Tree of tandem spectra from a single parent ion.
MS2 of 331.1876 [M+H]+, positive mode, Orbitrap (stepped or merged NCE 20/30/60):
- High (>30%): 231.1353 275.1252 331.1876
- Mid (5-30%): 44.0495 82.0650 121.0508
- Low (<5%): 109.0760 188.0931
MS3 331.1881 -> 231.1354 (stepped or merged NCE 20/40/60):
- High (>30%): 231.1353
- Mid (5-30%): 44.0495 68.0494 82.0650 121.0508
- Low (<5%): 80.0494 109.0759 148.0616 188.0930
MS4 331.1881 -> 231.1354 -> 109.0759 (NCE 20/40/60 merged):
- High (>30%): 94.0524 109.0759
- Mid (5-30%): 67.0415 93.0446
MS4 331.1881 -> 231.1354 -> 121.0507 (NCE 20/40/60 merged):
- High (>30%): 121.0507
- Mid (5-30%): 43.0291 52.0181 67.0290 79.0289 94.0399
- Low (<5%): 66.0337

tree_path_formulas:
C16H23N6O2+ -(C5H8O2)-> C11H15N6+ -(C5H6N4)-> C6H9N2+
C16H23N6O2+ -(C5H8O2)-> C11H15N6+ -(C6H10N2)-> C5H5N4+
Formula: C16H22N6O2
Smiles: CC(C)(C)OC(=O)N1CC2CN(c3ccc4nncn4n3)CC2C1
